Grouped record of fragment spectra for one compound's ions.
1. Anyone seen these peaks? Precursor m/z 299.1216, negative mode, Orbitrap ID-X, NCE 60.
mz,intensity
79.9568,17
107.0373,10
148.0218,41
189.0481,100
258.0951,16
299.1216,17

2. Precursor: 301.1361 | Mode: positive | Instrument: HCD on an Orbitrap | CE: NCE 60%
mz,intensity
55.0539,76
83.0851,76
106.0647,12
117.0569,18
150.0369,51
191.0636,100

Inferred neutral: 300.1289 from 299.1216 as [M-H]-, 300.1288 from 301.1361 as [M+H]+
formula	C17H20N2OS
fragments	from the [M+H]+ precursor, 191.0636 C10H11N2S+; 117.0569 C8H7N+; 106.0647 C7H8N+; 83.0851 C6H11+; 55.0539 C4H7+
smiles	Cc1nc(-c2cccc(NC(=O)C3CCCCC3)c2)cs1
